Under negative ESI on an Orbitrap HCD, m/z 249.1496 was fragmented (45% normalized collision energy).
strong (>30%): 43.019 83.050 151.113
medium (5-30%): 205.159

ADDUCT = [M-H]-
FORMULA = C15H22O3
NAME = 2-[(2R,3S,4aR)-3-hydroxy-4a,8-dimethyl-2,3,4,5,6,7-hexahydro-1H-naphthalen-2-yl]prop-2-enoic acid
SMILES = C=C(C(=O)O)C1CC2=C(C)CCCC2(C)CC1O
